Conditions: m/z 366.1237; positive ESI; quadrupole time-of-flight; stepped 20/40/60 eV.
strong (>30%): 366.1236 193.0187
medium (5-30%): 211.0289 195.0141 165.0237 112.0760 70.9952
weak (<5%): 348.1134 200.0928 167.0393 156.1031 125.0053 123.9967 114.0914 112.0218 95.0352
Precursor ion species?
[M+H]+
So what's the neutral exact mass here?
365.1158
m/z 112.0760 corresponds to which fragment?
C6H10NO+
Based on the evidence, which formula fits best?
C15H19N5O4S
RDBE:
9
Resolved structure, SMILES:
Cc1nc(-c2nnc[nH]2)sc1C(=O)N(CCC(=O)O)CC1CCCO1
What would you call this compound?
3-{1-[4-methyl-2-(4H-1,2,4-triazol-3-yl)-1,3-thiazol-5-yl]-N-[(oxolan-2-yl)methyl]formamido}propanoic acid
